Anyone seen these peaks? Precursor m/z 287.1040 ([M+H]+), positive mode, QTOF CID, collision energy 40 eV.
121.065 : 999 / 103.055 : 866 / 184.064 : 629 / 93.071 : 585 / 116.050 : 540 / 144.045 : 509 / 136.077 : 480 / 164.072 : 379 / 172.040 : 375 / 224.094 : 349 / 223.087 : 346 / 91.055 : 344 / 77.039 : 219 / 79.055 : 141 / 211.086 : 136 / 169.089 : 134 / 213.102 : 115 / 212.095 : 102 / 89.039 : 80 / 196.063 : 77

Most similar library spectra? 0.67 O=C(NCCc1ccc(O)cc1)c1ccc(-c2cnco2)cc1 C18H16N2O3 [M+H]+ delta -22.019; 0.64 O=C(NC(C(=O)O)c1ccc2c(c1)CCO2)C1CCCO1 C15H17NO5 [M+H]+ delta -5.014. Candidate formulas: C7H16ClFN6O3 (+3.8 ppm), C15H14N2O4 (+4.8 ppm), C16H15FN2S (+9.5 ppm); 38 CHNOPSFCl formulas within 10 ppm. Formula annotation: C15H14N2O4. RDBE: 10. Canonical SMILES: O=C(O)c1ccc(C(=O)N2CCCC2c2ccco2)cn1.
